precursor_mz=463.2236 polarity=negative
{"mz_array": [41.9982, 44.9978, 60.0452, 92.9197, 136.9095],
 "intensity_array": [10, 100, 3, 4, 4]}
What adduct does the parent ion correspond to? [M+HCOO]-. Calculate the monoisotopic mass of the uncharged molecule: 418.2250. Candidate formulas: C18H34N4O5S (+1.0 ppm), C20H36Cl2N4O (-2.9 ppm), C24H35O4P (-4.5 ppm); 43 CHNOPSFCl formulas within 5 ppm. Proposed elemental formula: C18H34N4O5S. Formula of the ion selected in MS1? C19H35N4O7S-. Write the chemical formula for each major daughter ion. 41.9982 CNO-. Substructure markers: 41.9982 = cyanate. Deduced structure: NCCOCCOCCOCCNC(=O)CCCCC1SCC2NC(=O)NC21. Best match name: Biotin-PEG3-Amine. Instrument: Orbitrap ID-X. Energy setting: NCE 60.
